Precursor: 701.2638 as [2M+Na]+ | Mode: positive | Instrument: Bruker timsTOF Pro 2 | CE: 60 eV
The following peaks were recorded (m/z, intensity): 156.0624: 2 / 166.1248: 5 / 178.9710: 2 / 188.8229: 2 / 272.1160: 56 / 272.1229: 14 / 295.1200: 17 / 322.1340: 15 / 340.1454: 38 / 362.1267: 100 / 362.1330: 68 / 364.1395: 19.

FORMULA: C19H18FN3O2
FRAGMENTS: 272.1160 C16H15N3Na+
SMILES: O=C(Nc1cc(C(=O)N2CCc3c(F)cccc3C2)ccn1)C1CC1
